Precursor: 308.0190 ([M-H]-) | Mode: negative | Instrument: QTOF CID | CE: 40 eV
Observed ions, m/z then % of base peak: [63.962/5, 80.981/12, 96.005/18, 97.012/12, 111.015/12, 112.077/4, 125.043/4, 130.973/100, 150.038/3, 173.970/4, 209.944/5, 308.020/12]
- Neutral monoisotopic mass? 309.0260
- Assigned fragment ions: 130.973 C5H4ClS-, 97.012 C5H5S-, 96.005 C5H4S-
- Going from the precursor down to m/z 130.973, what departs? C6H11NO3S
- Elemental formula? C11H16ClNO3S2
- Which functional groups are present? sulfonamide; thiophene; aryl chloride
- Best-matching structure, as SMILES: Cc1cc(S(=O)(=O)NC2CCCOCC2)sc1Cl
